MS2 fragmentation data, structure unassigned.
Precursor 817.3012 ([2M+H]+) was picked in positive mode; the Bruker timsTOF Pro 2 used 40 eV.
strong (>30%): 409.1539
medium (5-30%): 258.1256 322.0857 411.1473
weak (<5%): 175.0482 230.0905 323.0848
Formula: C18H24N4O5S
Smiles: CCc1noc2ncc(C(=O)N3CCCC(S(=O)(=O)N4CCOCC4)C3)cc12
